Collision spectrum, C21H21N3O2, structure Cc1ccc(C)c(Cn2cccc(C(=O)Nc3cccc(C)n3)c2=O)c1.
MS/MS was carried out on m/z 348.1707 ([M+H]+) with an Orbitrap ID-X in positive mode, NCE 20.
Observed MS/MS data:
MZ & Height [%] \\
119.0856 & 17 \\
240.1023 & 7 \\
258.1128 & 24 \\
348.1708 & 100 \\
